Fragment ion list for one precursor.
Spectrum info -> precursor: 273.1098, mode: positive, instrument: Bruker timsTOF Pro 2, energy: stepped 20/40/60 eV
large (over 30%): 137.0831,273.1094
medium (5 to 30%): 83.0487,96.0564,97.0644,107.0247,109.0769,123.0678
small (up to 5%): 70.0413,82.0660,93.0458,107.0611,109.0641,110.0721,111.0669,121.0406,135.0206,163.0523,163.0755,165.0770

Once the [M+H]+ adduct is accounted for, M = 273.1098 - 1.0073 = 272.1025 Da.
Of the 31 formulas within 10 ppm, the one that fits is C12H12N6O2 (+1.3 ppm, RDBE 10).
Annotated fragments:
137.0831 C6H9N4+, loss of C6H4N2O2
123.0678 C5H7N4+, loss of C7H6N2O2
121.0406 C6H5N2O+, loss of C6H8N4O
111.0669 C4H7N4+, loss of C8H6N2O2
107.0247 C5H3N2O+, loss of C7H10N4O
96.0564 C4H6N3+, loss of C8H7N3O2
So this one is 3-(furan-2-yl)-5-{7-methyl-5H,6H,7H,8H-[1,2,4]triazolo[4,3-a]pyrazin-6-yl}-1,2,4-oxadiazole, C12H12N6O2, with SMILES CN1Cc2nncn2CC1c1nc(-c2ccco2)no1.
Because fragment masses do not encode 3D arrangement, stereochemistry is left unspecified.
